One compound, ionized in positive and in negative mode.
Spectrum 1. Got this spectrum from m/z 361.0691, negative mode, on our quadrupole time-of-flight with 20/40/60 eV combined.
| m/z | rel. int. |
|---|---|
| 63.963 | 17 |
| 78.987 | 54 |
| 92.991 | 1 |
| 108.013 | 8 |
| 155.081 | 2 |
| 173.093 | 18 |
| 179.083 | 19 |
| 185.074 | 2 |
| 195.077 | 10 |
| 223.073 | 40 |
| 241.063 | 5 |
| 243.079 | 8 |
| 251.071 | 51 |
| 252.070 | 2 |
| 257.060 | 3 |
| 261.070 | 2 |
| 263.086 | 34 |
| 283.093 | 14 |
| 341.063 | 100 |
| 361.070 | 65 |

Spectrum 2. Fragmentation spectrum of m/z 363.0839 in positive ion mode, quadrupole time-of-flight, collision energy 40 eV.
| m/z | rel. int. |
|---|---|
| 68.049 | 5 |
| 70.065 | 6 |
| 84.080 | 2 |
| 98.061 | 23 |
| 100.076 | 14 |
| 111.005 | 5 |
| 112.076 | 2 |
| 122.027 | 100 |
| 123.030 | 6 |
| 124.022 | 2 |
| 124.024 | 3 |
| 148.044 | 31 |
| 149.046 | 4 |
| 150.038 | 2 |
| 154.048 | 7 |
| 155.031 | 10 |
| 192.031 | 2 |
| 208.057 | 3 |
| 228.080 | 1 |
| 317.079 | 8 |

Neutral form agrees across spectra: 362.0764 from 361.0691 as [M-H]-; 362.0766 from 363.0839 as [M+H]+.
Elemental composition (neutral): C11H17F3N2O6S. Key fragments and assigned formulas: from the [M+H]+ precursor, 155.031 C5H6F3O2+; 148.044 C5H10NO2S+; 122.027 C3H8NO2S+; 100.076 C5H10NO+; 98.061 C5H8NO+. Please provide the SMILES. CS(=O)(=O)N(CC(=O)O)CC1CN(C(=O)CC(F)(F)F)CCO1.
